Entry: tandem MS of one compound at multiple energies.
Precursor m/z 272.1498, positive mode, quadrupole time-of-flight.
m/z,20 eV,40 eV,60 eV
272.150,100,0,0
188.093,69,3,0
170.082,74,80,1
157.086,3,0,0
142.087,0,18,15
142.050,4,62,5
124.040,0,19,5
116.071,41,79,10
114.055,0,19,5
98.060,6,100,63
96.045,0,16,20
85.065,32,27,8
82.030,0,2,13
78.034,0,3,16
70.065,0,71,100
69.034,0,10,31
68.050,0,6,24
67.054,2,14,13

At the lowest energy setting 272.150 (C13H22NO5+) is the base peak; at the highest, 70.065 (C4H8N+) is.
By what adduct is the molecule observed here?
[M+H]+
Give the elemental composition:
C13H21NO5
Structure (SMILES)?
O=C(O)C1CCN(C(=O)CCOCC2CCCO2)C1
